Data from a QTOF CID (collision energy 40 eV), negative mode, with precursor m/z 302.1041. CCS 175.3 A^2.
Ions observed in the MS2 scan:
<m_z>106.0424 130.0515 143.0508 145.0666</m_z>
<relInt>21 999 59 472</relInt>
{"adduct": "[M-H]-", "precursor_ion": "C16H16NO5-", "fragments": "145.0666 C10H9O-, 143.0508 C10H7O-, 130.0515 C5H8NO3-", "formula": "C16H17NO5", "rdbe": "9", "groups": "carboxylic acid, amide, benzene ring, morpholine, furan", "smiles": "CC(C(=O)N1CCOC(C(=O)O)C1)c1cc2ccccc2o1", "name": "4-[2-(1-benzofuran-2-yl)propanoyl]morpholine-2-carboxylic acid"}
